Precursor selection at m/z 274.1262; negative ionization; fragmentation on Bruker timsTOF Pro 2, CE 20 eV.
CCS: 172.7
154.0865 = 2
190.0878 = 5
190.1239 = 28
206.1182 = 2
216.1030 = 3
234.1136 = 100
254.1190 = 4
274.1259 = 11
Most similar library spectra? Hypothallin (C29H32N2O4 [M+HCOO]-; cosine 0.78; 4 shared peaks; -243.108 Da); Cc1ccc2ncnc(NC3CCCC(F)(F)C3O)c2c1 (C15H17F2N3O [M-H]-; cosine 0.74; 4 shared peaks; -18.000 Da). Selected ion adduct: [M-H]-. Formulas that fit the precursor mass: C13H19F2NO3 (+0.6 ppm), C8H20ClF2N5O (+3.8 ppm), C11H16F3N5 (-8.4 ppm); 16 CHNOPSFCl formulas within 10 ppm. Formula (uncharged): C13H19F2NO3. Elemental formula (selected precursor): C13H18F2NO3-. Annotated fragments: 254.1190 C13H17FNO3-; 234.1136 C13H16NO3-; 216.1030 C13H14NO2-; 190.1239 C12H16NO-; 190.0878 C11H12NO2-. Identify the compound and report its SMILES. CC1C(C(=O)N2CCCC(CCC(=O)O)C2)C1(F)F.
